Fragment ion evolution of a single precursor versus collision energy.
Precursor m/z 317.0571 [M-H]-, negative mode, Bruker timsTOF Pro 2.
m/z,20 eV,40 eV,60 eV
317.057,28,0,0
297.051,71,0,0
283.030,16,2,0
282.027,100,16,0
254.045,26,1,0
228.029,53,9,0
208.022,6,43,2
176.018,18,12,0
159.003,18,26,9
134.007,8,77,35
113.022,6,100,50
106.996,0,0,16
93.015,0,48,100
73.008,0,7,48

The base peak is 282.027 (C15H7FN2OS-) when the collision energy is low and 93.015 (C6H2F-) when it is high.
1. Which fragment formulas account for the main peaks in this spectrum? 297.051 C16H10FN2OS-; 282.027 C15H7FN2OS-; 176.018 C9H6NOS-; 159.003 C8H3N2S-; 134.007 C7H4NS-; 113.022 C6H3F2-; 93.015 C6H2F-; 73.008 C6H-
2. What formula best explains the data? C16H12F2N2OS
3. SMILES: CC(NC(=O)c1ccc2ncsc2c1)c1cccc(F)c1F
